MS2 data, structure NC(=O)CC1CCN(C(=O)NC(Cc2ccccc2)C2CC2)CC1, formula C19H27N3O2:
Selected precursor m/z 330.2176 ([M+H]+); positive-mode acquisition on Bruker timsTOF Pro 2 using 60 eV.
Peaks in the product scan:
moz=91.055; relInt=100; ion=C7H7+ | moz=82.065; relInt=86; ion=C5H8N+ | moz=126.092; relInt=19; ion=C7H12NO+ | moz=81.070; relInt=16; ion=C6H9+ | moz=84.082; relInt=13; ion=C5H10N+ | moz=115.055; relInt=12; ion=C9H7+ | moz=117.071; relInt=11; ion=C9H9+ | moz=83.050; relInt=9; ion=C5H7O+ | moz=105.070; relInt=9; ion=C8H9+ | moz=79.054; relInt=9; ion=C6H7+ | moz=109.065; relInt=7; ion=C7H9O+ | moz=130.078; relInt=5; ion=C10H10+ | moz=128.063; relInt=4; ion=C10H8+ | moz=80.050; relInt=4; ion=C5H6N+ | moz=129.071; relInt=3; ion=C10H9+ | moz=77.039; relInt=3; ion=C6H5+
